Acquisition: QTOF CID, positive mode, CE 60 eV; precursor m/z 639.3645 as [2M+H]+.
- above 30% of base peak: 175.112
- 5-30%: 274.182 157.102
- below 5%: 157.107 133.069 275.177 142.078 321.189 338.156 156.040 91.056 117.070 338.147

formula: C18H25NO4
smiles: CC(C)(C)Cc1ccccc1C(=O)N1CCOC(C)(C(=O)O)C1
